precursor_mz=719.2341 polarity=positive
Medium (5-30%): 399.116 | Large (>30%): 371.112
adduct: [2M+Na]+
formula: C19H16N4O3
instrument: Bruker timsTOF Pro 2
collision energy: 20 eV
ccs: 278.3
